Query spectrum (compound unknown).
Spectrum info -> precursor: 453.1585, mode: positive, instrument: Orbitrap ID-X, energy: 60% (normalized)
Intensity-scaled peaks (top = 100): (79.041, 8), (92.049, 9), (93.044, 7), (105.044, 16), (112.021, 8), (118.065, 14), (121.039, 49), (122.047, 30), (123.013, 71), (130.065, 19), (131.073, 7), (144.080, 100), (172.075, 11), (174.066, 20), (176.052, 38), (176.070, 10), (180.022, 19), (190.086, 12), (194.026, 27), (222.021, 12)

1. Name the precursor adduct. [M+H]+
2. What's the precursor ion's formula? C23H25N4O4S+
3. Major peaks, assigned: 190.086 C11H12NO2+; 180.022 C7H6N3OS+; 176.070 C10H10NO2+; 176.052 C10H10NS+; 144.080 C10H10N+; 130.065 C9H8N+; 118.065 C8H8N+; 92.049 C6H6N+
4. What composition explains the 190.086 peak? C11H12NO2+
5. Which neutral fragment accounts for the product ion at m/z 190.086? C12H13N3O2S
6. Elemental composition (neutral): C23H24N4O4S
7. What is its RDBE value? 14
8. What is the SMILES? CC(C)(C)OC(=O)CN1C(=O)C(Sc2nnc(-c3ccncc3)o2)CCc2ccccc21
